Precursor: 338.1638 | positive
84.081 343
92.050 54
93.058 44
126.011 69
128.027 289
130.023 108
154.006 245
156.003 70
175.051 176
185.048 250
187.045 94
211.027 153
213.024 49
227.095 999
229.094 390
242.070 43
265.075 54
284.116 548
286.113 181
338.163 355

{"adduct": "[M+H]+", "candidate_formulas": "C13H25FN3O4P (-0.4 ppm), C9H22F3N5O5 (-2.3 ppm), C17H24ClN3O2 (+2.4 ppm); 39 CHNOPSFCl formulas within 10 ppm", "formula": "C17H24ClN3O2", "smiles": "CC(C)N(C)C(=O)c1ccc(Cl)c(NC(=O)CNCC2CC2)c1", "instrument": "Bruker timsTOF Pro 2", "collision_energy": "stepped 20/40/60 eV", "ccs": "185.7"}
